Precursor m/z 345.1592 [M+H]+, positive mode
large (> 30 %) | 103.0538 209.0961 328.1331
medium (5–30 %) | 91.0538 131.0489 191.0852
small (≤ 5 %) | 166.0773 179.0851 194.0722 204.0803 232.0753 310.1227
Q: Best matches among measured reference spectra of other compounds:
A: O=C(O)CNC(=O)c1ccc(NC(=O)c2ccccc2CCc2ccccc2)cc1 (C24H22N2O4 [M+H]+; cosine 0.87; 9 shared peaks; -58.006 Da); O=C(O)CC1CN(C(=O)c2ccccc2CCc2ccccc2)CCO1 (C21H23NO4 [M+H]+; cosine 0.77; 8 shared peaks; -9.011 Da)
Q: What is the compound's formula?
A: C22H20N2O2
Q: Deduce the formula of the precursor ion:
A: C22H21N2O2+
Q: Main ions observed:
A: 328.1331 C22H18NO2+, 232.0753 C16H10NO+, 209.0961 C15H13O+, 191.0852 C15H11+, 131.0489 C9H7O+, 103.0538 C8H7+, 91.0538 C7H7+
Q: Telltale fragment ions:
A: 91.0538 = benzyl/tropylium
Q: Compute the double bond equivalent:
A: 14
Q: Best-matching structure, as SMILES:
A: NC(=O)c1ccccc1NC(=O)c1ccccc1CCc1ccccc1
Q: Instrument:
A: Orbitrap ID-X
Q: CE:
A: merged NCE 15/20/60
